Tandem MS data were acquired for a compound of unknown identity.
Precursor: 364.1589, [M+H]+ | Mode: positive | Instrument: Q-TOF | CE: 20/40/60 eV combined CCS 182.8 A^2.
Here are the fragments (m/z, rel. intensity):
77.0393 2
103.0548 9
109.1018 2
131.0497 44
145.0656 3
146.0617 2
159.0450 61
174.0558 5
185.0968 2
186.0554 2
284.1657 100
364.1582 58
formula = C19H25NO4S
name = 1-[3-(methanesulfonylmethyl)-1-benzofuran-2-carbonyl]-2,6-dimethylazepane
smiles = CC1CCCC(C)N(C(=O)c2oc3ccccc3c2CS(C)(=O)=O)C1
